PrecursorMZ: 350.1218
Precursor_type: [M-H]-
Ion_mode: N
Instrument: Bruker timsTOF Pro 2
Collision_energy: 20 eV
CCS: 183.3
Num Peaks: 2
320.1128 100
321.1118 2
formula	C16H16F3N5O
groups	alcohol; benzene ring; imidazole; pyrimidine; trifluoromethyl
smiles	n1cnc2c(ncn2CC)c1NC(CO)c1cccc(C(F)(F)F)c1
